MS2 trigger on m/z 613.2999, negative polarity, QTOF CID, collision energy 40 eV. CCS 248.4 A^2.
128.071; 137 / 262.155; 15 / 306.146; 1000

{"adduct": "[2M-H]-", "neutral_mass": "307.1532", "formula": "C15H21N3O4", "fragments": "306.146 C15H20N3O4-; 128.071 C6H10NO2-", "rdbe": "7", "groups": "carboxylic acid, amide, pyrrolidine", "smiles": "C(CCc1nc(C2CC2)no1)C(=O)N1CCC(C)(C(=O)O)C1", "name": "1-[4-(3-cyclopropyl-1,2,4-oxadiazol-5-yl)butanoyl]-3-methylpyrrolidine-3-carboxylic acid"}
